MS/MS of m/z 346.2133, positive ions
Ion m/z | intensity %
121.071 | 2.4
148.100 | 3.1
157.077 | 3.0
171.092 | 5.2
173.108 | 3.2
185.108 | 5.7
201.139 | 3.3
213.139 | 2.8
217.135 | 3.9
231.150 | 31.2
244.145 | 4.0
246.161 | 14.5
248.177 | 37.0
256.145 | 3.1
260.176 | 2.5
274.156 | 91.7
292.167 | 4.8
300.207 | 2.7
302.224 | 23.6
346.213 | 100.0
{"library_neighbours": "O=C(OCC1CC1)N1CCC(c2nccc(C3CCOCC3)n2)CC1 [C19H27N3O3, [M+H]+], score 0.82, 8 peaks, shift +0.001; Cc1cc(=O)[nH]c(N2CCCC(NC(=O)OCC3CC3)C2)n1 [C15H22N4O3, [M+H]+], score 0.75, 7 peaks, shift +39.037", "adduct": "[M+H]+", "formula": "C19H27N3O3", "fragments": "302.224 C18H28N3O+, 274.156 C15H20N3O2+, 248.177 C14H22N3O+, 246.161 C14H20N3O+, 231.150 C14H19N2O+", "smiles": "C(=O)(OC1CCC1)N1CCC(c2nccc(C3CCOCC3)n2)CC1", "instrument": "Bruker timsTOF Pro 2", "collision_energy": "20/40/60 eV combined", "ccs": "181.7"}
